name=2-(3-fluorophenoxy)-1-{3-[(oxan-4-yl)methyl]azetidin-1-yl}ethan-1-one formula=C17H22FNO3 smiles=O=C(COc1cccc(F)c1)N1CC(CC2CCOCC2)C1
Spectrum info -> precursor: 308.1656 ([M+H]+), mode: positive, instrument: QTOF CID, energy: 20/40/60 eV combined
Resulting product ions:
77.0389	8
79.0539	7
93.0702	12
95.0291	29
97.0452	8
109.1014	8
121.1015	16
125.0403	24
140.1054	7
170.0613	6
182.0612	7
308.1654	100
Collision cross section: 183.3
